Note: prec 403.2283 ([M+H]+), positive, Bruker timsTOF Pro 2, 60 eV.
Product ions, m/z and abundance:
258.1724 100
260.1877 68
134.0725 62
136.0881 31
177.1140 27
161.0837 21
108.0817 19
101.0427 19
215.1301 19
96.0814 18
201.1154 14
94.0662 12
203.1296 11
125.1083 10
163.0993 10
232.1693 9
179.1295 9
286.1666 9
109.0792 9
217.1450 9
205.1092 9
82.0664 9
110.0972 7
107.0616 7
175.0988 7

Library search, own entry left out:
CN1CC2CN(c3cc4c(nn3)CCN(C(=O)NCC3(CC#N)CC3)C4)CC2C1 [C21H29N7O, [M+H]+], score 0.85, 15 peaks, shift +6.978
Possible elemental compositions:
C20H30N6OS (+2.1 ppm), C16H30N6O6 (-4.1 ppm), C12H29ClF2N10O (+6.9 ppm); 76 CHNOPSFCl formulas within 10 ppm
Molecular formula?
C20H30N6OS
Precursor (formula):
C20H31N6OS+
Which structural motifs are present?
tertiary amine; urea; thioether; pyrrolidine
Any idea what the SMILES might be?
CN1CC2CN(c3cc4c(nn3)CCN(C(=O)NCC3CCCS3)C4)CC2C1
